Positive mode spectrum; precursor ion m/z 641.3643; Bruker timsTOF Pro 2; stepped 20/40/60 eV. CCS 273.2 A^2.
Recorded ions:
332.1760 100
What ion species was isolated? [2M+Na]+
Suggest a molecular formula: C16H27N3OS
Molecular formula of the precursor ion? C32H54N6NaO2S2+
